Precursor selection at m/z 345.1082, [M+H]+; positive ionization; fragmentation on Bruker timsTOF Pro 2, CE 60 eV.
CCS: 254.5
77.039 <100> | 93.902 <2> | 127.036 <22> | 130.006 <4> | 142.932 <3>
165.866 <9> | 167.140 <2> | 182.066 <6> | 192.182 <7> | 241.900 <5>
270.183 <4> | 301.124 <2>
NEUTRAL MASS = 344.1006
FORMULA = C15H18F2N2O3S
FRAGMENTS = 127.036 C7H5F2+, 77.039 C6H5+
DIAGNOSTIC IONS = 77.039 = phenyl
RDBE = 7
SMILES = O=C(NC1CCS(=O)(=O)C1)NC1CCCc2c(F)cc(F)cc21
